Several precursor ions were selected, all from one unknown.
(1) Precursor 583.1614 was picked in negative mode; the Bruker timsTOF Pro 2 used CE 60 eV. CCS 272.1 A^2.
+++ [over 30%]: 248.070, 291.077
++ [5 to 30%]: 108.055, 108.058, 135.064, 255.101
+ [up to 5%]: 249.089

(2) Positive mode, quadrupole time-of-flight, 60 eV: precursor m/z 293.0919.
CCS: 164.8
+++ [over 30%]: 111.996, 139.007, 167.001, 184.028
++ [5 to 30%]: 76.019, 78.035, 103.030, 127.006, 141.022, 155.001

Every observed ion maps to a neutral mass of 292.0843 from 583.1614 as [2M-H]-, 292.0846 from 293.0919 as [M+H]+.
What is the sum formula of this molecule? C12H13ClN6O. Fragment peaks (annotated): from the [M+H]+ precursor, 184.028 C7H7ClN3O+; 167.001 C7H4ClN2O+; 139.007 C6H4ClN2+; 111.996 C5H3ClN+; 76.019 C5H2N+. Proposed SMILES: NC(=O)c1cnc(N2CCC(c3nnc[nH]3)C2)c(Cl)c1.
